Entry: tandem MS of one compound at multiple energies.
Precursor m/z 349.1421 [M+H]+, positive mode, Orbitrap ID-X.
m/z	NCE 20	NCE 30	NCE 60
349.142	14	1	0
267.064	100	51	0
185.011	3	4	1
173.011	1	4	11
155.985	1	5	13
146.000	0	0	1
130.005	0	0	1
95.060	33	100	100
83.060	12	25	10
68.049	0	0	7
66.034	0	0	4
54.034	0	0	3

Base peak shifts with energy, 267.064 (C11H12ClN4O2+) first, then 95.060 (C5H7N2+) at the top of the ramp.
fragments: 267.064 C11H12ClN4O2+, 173.011 C6H6ClN2O2+, 155.985 C6H3ClNO2+, 95.060 C5H7N2+, 83.060 C4H7N2+
formula: C17H21ClN4O2
smiles: Cc1[nH]ncc1CNC(=O)c1cnc(OC2CCCCC2)c(Cl)c1
